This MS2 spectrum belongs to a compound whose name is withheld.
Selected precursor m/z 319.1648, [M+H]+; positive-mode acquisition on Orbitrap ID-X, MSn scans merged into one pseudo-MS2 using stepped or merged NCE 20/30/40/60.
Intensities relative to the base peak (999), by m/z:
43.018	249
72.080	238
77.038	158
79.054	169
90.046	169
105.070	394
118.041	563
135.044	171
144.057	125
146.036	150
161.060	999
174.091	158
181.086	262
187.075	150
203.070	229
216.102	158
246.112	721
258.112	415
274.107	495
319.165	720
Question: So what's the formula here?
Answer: C17H22N2O4
Question: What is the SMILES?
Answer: COc1ccccc1C1C(C(C)=O)=C(O)C(=O)N1CCN(C)C
